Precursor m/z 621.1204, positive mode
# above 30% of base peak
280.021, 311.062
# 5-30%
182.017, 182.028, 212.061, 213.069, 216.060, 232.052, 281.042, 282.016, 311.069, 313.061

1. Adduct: [2M+H]+
2. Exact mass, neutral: 310.0558
3. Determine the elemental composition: C12H14N4O2S2
4. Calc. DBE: 8
5. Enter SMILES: CNS(=O)(=O)c1ccc2c(c1)CCN2Cc1csnn1
6. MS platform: Bruker timsTOF Pro 2
7. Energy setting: stepped 20/40/60 eV
8. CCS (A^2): 223.4
